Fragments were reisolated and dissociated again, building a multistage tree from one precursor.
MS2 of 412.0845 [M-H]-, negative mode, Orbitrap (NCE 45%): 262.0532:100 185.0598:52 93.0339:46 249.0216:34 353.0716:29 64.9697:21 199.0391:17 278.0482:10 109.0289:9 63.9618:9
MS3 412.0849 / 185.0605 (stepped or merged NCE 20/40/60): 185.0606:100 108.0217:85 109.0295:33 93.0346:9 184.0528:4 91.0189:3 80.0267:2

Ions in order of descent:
C21H18NO6S-, minus C9H9NO4S gives C12H9O2-
Deduce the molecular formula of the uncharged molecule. C21H19NO6S. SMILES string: COc1ccccc1Oc1ccc(S(=O)(=O)NCc2ccc(C(=O)O)cc2)cc1.
